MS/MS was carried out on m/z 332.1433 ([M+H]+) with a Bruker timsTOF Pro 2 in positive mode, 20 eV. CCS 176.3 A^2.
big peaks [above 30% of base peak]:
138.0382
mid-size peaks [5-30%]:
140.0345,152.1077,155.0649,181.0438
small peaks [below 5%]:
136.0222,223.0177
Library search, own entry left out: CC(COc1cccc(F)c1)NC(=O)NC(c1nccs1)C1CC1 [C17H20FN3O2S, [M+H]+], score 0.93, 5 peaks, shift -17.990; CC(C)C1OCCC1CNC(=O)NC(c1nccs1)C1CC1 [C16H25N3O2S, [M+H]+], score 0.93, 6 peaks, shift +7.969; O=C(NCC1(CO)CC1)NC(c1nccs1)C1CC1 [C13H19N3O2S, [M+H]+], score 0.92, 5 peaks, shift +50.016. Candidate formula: C17H21N3O2S. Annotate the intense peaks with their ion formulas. 181.0438 C8H9N2OS+, 155.0649 C7H11N2S+, 152.1077 C9H14NO+, 138.0382 C7H8NS+. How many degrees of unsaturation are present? 9. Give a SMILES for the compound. Cc1cccc(OCCNC(=O)NC(c2nccs2)C2CC2)c1.
